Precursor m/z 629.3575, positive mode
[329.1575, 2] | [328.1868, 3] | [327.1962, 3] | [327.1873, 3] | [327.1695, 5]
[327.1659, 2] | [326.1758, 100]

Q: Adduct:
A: [2M+Na]+
Q: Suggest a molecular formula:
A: C18H25NO3
Q: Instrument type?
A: Bruker timsTOF Pro 2
Q: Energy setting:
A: 60 eV
Q: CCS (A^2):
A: 262.5
